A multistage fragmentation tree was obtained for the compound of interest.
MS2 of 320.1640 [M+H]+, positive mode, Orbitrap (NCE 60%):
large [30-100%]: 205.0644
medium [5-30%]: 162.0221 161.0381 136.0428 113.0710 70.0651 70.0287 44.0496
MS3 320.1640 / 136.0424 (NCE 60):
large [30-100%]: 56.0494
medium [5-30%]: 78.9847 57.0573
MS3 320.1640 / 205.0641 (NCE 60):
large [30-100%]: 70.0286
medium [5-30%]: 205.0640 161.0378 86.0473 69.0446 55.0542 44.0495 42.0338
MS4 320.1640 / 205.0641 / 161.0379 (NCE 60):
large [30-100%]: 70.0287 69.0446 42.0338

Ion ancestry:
C13H26N3O4S+, minus C9H16N2O2 gives C4H10NO2S+
C13H26N3O4S+, minus C6H13NO gives C7H13N2O3S+, minus C2H4O gives C5H9N2O2S+
FORMULA: C13H25N3O4S
SMILES: CC1(C)COCCN1CCNC(=O)N1CCS(=O)(=O)CC1
